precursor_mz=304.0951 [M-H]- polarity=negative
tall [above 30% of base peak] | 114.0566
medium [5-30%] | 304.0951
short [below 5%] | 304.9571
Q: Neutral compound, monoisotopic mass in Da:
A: 305.1012
Q: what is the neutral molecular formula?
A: C14H15N3O5
Q: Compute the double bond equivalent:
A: 9
Q: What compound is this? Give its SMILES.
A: O=C(O)C1CCCN1C(=O)CCc1nc(-c2ccoc2)no1
Q: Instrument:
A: Bruker timsTOF Pro 2
Q: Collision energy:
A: 20/40/60 eV combined
Q: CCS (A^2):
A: 186.1
